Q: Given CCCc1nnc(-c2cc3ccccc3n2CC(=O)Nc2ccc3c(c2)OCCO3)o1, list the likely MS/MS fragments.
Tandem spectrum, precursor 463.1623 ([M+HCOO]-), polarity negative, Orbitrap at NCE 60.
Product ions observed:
41.9980 | 8 [CNO-]
44.9976 | 21
116.0499 | 21 [C8H6N-]
122.0240 | 7 [C6H4NO2-]
141.0450 | 100 [C9H5N2-]
142.0654 | 57 [C10H8N-]
149.0110 | 15
155.0607 | 8 [C10H7N2-]
155.0735 | 8
162.0790 | 21
199.0504 | 9
226.0975 | 59 [C13H12N3O-]
291.0782 | 10
304.0715 | 6
319.0827 | 31 [C17H11N4O3-]
347.1138 | 6 [C19H15N4O3-]
